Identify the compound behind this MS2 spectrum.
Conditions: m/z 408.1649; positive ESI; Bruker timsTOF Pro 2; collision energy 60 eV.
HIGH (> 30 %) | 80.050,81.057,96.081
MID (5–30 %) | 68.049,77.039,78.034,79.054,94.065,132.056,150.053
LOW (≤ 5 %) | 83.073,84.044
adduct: [M+H]+
neutral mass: 407.1569
precursor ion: C19H21F3N5O2+
fragments: 96.081 C6H10N+; 94.065 C6H8N+; 80.050 C5H6N+; 79.054 C6H7+; 77.039 C6H5+
formula: C19H20F3N5O2
rdbe: 11
groups: amide, tertiary amine, pyridine, pyrrolidine, trifluoromethyl, alkyne
smiles: C#CCCN(C)CC(=O)N1CCC(c2nc(-c3ccccn3)no2)(C(F)(F)F)C1
